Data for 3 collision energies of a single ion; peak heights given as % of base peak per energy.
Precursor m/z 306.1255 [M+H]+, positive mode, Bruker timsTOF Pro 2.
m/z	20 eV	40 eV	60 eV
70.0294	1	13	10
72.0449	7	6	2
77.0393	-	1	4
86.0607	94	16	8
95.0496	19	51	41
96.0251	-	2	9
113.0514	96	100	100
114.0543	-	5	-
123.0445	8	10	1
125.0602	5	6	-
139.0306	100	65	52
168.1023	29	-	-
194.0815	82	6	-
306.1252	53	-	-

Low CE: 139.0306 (C6H4FN2O+) most intense. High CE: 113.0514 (C5H6FN2+) most intense.
Q: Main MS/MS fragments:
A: 194.0815 C10H12NO3+, 168.1023 C9H14NO2+, 139.0306 C6H4FN2O+, 113.0514 C5H6FN2+, 95.0496 C6H7O+, 86.0607 C4H8NO+, 70.0294 C3H4NO+
Q: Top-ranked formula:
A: C15H16FN3O3
Q: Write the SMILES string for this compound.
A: Cc1ccc(C2COCCN2C(=O)Nc2ccncc2F)o1
Q: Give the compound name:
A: N-(3-fluoropyridin-4-yl)-3-(5-methylfuran-2-yl)morpholine-4-carboxamide
